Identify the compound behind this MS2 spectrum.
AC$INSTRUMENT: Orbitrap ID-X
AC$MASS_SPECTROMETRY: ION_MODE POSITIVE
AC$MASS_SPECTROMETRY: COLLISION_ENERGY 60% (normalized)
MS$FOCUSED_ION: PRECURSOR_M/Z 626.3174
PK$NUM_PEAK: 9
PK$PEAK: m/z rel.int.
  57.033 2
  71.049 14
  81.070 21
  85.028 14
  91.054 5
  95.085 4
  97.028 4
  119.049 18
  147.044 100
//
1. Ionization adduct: [M+NH4]+
2. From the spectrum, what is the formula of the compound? C31H44O12
3. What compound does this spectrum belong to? ligurobustoside C
4. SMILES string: CC(=CCOC1OC(CO)C(OC(=O)C=Cc2ccc(O)cc2)C(OC2OC(C)C(O)C(O)C2O)C1O)CCC=C(C)C
